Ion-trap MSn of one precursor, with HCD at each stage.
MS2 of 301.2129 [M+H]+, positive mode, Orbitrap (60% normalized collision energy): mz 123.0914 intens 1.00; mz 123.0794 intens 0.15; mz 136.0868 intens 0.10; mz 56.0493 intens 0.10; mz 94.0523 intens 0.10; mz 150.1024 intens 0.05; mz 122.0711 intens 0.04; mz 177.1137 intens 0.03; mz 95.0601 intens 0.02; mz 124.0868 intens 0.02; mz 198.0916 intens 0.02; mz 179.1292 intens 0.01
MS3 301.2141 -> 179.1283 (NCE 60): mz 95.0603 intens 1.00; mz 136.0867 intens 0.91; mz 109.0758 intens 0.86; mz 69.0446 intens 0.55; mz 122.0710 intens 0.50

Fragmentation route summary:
C16H25N6+ -(C7H10N2)-> C9H15N4+
Formula:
C16H24N6
Any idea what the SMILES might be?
C1CN(Cc2c(C)nn(C)c2C)CCN1c1ccnc(C)n1
